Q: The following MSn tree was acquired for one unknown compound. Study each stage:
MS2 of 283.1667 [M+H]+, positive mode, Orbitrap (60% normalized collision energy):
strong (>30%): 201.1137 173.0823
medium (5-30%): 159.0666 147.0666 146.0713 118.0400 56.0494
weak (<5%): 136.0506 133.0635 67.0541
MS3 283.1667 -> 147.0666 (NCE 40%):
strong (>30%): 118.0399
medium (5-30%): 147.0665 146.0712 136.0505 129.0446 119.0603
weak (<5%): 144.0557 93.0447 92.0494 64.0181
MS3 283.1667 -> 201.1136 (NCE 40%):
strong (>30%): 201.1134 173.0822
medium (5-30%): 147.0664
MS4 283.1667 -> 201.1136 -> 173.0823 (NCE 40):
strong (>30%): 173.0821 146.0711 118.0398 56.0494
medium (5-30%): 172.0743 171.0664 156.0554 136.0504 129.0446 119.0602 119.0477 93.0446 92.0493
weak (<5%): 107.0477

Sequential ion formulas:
C15H19N6+ -(C8H12N2)-> C7H7N4+
C15H19N6+ -(C4H6N2)-> C11H13N4+ -(C2H4)-> C9H9N4+
FORMULA: C15H18N6
SMILES: Cc1cnn(C2CCCN(c3ncnc4[nH]ccc34)C2)c1
